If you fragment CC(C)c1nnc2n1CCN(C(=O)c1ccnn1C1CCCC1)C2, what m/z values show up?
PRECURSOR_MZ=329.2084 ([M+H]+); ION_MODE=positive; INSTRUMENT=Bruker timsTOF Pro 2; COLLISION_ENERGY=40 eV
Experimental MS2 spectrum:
#Product m/z	Rel. Int.	annotation
95.0248	1.00	C4H3N2O+
124.0875	0.12	C6H10N3+
163.0871	0.15	C9H11N2O+
167.1296	0.77	C8H15N4+
261.1465	0.30	C12H17N6O+
329.2095	0.10	C17H25N6O+
CCS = 184.2
